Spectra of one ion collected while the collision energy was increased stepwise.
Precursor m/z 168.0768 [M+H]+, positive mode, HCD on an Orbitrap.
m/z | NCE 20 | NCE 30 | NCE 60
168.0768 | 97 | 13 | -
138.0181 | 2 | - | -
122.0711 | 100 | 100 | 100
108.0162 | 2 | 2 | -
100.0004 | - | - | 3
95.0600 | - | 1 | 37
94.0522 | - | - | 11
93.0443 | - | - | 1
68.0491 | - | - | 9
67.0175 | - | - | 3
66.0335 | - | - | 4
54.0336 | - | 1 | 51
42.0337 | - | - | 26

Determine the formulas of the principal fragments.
122.0711 C6H8N3+; 95.0600 C5H7N2+; 94.0522 C5H6N2+; 42.0337 C2H4N+
Predicted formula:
C7H9N3O2
Propose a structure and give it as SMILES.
Cc1cc(NCC(=O)O)ncn1
Which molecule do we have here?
2-[(6-methylpyrimidin-4-yl)amino]acetic Acid
